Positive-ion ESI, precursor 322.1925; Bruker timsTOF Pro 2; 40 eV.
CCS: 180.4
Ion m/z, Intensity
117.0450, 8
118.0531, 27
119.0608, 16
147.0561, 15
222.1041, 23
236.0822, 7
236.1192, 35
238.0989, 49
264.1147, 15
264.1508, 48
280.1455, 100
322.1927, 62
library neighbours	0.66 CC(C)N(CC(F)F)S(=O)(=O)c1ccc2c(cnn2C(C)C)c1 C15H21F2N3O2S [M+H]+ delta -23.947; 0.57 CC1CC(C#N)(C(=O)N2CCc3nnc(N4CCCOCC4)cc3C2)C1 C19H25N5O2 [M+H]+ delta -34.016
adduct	[M+H]+
neutral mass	321.1841
formula	C20H23N3O
fragments	280.1455 C17H18N3O+; 264.1508 C17H18N3+; 238.0989 C14H12N3O+
groups	amide, benzene ring, pyridine, imidazole
name	N-[2,6-bis(propan-2-yl)phenyl]imidazo[1,2-a]pyridine-6-carboxamide
smiles	C(C)(C)c1cccc(C(C)C)c1NC(=O)c1ccc2nccn2c1
